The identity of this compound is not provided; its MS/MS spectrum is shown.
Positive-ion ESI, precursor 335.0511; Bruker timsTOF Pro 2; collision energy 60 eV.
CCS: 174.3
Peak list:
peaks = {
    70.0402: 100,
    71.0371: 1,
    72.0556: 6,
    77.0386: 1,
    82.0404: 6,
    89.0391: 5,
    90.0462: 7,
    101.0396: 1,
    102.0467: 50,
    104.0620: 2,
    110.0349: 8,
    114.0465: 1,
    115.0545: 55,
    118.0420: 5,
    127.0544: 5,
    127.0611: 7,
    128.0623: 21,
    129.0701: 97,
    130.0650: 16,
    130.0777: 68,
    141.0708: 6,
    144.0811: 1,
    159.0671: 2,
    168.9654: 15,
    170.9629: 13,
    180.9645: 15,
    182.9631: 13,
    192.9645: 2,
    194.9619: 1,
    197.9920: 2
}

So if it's [M+H]+, the molecule itself is 335.0511 - 1.0073 = 334.0438 Da.
Elemental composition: C14H15BrN4O, +2.7 ppm, RDBE 9.
Which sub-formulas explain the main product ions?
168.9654 C7H6Br+, loss of C7H10N4O
130.0777 C10H10+, loss of C4H6BrN4O
129.0701 C10H9+, loss of C4H7BrN4O
128.0623 C10H8+, loss of C4H8BrN4O
70.0402 C2H4N3+, loss of C12H12BrNO
Substructure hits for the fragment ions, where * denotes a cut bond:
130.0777 *c1cccc(C2(*)CCC2)c1
129.0701 *c1cccc(C2(*)CCC2)c1
128.0623 *c1cccc(C2(*)CCC2)c1
70.0402 *n1cncn1
Correct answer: c1cc(Br)cc(C2(NC(=O)Cn3cncn3)CCC2)c1 with formula C14H15BrN4O
